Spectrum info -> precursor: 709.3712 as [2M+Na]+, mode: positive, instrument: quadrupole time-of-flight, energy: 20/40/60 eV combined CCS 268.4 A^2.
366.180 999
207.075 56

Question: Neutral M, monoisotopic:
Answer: 343.1896
Question: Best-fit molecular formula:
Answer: C19H25N3O3
Question: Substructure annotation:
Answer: amide, urea, benzene ring, morpholine, alkyne
Question: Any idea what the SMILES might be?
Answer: C#CCN(Cc1ccc(C)cc1)C(=O)NCCC(=O)N1CCOCC1
